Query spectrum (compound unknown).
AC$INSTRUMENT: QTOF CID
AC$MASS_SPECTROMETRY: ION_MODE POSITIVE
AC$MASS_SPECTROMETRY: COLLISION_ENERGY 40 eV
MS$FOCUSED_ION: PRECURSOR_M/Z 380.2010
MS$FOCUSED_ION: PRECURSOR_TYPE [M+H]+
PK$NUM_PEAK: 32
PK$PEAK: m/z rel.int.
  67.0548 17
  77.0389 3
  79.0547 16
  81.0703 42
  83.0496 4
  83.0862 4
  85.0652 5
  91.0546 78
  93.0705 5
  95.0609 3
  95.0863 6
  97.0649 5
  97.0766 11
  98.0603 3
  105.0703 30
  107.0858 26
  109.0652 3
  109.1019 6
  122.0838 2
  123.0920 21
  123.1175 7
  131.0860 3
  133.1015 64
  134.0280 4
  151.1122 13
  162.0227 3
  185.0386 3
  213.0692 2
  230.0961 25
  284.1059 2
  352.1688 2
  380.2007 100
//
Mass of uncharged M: 379.1930
Which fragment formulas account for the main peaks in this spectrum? 230.0961 C9H16N3O2S+; 133.1015 C10H13+; 123.0920 C7H11N2+; 107.0858 C8H11+; 105.0703 C8H9+; 91.0546 C7H7+; 81.0703 C6H9+; 67.0548 C5H7+
Assigned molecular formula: C19H29N3O3S
Which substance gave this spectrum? 4-(2-cyclohexylcyclopropanecarbonyl)-3-(1-ethyl-1H-pyrazol-4-yl)-1lambda6-thiomorpholine-1,1-dione
What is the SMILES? CCn1cc(C2CS(=O)(=O)CCN2C(=O)C2CC2C2CCCCC2)cn1
